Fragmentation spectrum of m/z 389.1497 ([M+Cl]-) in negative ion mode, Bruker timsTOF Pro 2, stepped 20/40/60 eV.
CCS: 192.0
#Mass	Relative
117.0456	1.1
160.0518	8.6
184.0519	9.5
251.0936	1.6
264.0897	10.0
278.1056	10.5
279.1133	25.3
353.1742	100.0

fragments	353.1742 C18H21N6O2-; 278.1056 C15H12N5O-; 264.0897 C14H10N5O-; 184.0519 C10H6N3O-; 160.0518 C8H6N3O-
neutral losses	ClH (hydrogen chloride) to 353.1742
formula	C18H22N6O2
rdbe	11
smiles	CN1CCOC(CNc2nc3ccccc3c(=O)[nH]2)C1c1cncn1C
name	2-({[(2S,3S)-4-methyl-3-(1-methyl-1H-imidazol-5-yl)morpholin-2-yl]methyl}amino)-3,4-dihydroquinazolin-4-one
